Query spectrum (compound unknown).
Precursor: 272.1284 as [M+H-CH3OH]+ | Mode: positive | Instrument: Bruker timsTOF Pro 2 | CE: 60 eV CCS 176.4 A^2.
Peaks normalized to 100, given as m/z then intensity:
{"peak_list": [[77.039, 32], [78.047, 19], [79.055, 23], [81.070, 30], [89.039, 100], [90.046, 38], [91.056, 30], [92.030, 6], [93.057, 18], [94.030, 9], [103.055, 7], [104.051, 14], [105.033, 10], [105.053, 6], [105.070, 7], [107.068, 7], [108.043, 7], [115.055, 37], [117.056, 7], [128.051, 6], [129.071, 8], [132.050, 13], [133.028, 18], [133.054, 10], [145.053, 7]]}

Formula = C17H21NO4
Smiles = COC(=O)c1cc(CNC(=O)C2CC=CCC2)ccc1OC
